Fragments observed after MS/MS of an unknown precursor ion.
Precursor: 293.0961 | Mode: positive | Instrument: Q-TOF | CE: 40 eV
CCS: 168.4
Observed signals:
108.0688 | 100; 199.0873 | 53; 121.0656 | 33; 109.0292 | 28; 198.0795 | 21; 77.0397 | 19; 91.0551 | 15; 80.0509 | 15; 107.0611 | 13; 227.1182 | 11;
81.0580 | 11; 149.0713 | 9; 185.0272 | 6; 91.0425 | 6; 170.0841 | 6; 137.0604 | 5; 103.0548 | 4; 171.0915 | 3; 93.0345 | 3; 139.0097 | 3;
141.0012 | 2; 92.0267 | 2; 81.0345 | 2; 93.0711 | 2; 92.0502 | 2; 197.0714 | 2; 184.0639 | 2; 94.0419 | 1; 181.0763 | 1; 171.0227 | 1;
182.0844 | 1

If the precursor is [M+H]+, then M = 293.0961 - 1.0073 = 292.0888 Da.
Only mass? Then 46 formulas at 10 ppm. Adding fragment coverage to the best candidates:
C11H17FN2O4S -1.7 ppm, 99%
C14H16N2O3S +2.3 ppm, 100%
C8H17N6O2PS +5.8 ppm, 100%
Tied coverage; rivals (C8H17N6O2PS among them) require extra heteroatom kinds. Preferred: C14H16N2O3S, +2.3 ppm, RDBE 8.
So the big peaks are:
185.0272 C8H9O3S+, loss of C6H8N2
121.0656 C8H9O+, loss of C6H8N2O2S
108.0688 C6H8N2+, loss of C8H9O3S
107.0611 C6H7N2+, loss of C8H10O3S
103.0548 C8H7+, loss of C6H10N2O3S
91.0551 C7H7+, loss of C7H10N2O3S
91.0425 C6H5N+, loss of C8H12NO3S
80.0509 C5H6N+, loss of C9H11NO3S
77.0397 C6H5+, loss of C8H12N2O3S; phenyl
Structural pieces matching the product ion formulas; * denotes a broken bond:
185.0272 *S(=O)(=O)c1ccc(OCC)cc1
121.0656 *c1ccc(OCC)cc1
108.0688 *Nc1ncccc1C
107.0611 *Nc1ncccc1C
Everything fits C(C)Oc1ccc(S(=O)(=O)Nc2ncccc2C)cc1, a C14H16N2O3S molecule.
Closely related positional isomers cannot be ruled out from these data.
